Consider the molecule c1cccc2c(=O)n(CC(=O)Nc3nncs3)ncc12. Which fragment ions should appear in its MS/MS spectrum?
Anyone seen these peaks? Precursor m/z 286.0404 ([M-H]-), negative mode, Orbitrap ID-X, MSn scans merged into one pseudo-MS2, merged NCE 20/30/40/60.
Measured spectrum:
{"peak_mz": [41.014, 41.998, 57.975, 96.020, 102.035, 116.051, 131.038, 132.045, 145.041, 159.056, 227.057, 286.040],
 "intensity": [0.05, 0.04, 0.06, 0.03, 0.04, 0.02, 0.25, 0.20, 0.20, 0.04, 1.00, 0.21],
 "label": ["", "CNO-", "", "", "", "", "", "", "C8H5N2O-", "C9H7N2O-", "", "C12H8N5O2S-"]}
